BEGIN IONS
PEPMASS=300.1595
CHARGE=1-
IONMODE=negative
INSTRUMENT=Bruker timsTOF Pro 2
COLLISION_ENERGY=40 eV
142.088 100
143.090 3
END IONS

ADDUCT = [M-H]-
NEUTRAL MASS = 301.1678
FORMULA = C18H23NO3
GROUPS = carboxylic acid, amide, benzene ring, piperidine
SMILES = O=C(O)CC1CCCCN1C(=O)Cc1ccc2c(c1)CCC2
